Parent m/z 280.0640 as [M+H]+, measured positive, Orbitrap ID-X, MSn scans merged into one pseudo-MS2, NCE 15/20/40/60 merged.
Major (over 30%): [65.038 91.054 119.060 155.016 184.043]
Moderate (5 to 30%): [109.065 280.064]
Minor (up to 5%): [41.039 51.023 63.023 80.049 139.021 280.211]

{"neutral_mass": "279.0565", "precursor_ion": "C13H14NO4S+", "fragments": "155.016 C7H7O2S+; 91.054 C7H7+; 65.038 C5H5+", "formula": "C13H13NO4S", "smiles": "C#CC1CCN(S(=O)(=O)c2ccc(C)cc2)C(=O)O1"}
